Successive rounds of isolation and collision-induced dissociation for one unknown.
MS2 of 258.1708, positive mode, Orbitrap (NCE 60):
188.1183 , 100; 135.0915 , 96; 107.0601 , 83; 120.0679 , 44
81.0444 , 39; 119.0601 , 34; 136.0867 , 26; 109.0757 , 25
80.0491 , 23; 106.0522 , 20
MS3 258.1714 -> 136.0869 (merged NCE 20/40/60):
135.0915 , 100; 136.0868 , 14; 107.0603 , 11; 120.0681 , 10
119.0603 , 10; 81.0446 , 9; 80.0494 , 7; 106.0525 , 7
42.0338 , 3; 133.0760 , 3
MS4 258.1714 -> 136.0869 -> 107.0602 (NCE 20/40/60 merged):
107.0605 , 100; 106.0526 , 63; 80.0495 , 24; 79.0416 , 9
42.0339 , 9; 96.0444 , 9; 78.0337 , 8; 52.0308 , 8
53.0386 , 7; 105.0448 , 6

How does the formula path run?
C14H20N5+ -(C7H10N2)-> C7H10N3+ -(CH3N)-> C6H7N2+
ADDUCT	[M+H]+
FORMULA	C14H19N5
SMILES	Cc1cnc(C)c(N2CCC(c3ncc[nH]3)CC2)n1
